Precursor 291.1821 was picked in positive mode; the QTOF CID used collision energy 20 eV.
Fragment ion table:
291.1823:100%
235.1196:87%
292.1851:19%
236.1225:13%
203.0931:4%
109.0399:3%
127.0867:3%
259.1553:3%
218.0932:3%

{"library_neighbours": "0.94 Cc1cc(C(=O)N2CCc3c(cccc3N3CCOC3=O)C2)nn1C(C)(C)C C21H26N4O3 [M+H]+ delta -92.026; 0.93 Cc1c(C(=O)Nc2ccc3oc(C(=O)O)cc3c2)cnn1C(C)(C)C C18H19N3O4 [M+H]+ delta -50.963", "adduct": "[M+H]+", "candidate_formulas": "C15H22N4O2 (+1.9 ppm), C13H27N2O3P (-3.8 ppm), C14H27ClN2O2 (-4.4 ppm), C12H26N4O2S (-9.7 ppm); 11 CHNOPSFCl formulas within 10 ppm", "formula": "C15H22N4O2", "smiles": "COCCn1cc(C2C(C#N)CC(=O)N2C(C)(C)C)cn1"}
